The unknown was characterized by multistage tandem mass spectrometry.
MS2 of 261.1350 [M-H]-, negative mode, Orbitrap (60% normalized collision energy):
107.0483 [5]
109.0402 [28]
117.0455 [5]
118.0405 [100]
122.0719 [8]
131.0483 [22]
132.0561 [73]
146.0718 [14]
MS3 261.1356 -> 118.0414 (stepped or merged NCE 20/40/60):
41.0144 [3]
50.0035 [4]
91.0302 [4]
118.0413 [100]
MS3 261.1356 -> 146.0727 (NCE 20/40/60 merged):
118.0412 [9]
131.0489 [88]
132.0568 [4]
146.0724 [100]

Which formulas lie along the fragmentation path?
C13H17N4O2- -(C7H13NO2)-> C6H4N3-
C13H17N4O2- -(C5H9NO2)-> C8H8N3-
Which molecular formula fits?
C13H18N4O2
What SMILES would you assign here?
O=C(Nc1cccnc1N1CCOCC1)NC1CC1
